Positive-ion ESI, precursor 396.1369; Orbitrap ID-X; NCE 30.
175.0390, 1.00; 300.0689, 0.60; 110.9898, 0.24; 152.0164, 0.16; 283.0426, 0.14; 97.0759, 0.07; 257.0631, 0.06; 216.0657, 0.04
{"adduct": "[M+H]+", "formula": "C21H21N3O3S", "precursor_ion": "C21H22N3O3S+", "smiles": "COc1cccc2cc(C(=O)NCC(c3ccsc3)n3nc(C)cc3C)oc12"}
